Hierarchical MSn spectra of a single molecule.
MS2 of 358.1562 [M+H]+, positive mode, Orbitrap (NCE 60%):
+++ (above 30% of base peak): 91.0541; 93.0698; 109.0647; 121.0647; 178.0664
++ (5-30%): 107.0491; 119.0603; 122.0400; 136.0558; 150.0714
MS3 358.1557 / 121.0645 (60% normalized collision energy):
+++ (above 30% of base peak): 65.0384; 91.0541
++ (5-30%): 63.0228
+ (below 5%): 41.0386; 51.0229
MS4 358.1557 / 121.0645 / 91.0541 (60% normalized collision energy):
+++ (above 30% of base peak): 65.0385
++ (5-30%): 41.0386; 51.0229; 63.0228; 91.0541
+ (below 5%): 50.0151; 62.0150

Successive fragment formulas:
C19H21FN3O3+, minus C11H12FN3O2 gives C8H9O+, minus CH2O gives C7H7+
Q: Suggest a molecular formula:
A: C19H20FN3O3
Q: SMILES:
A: c1(N2CC(NC(=O)NCc3ccccc3OC)CC2=O)cccc(F)c1
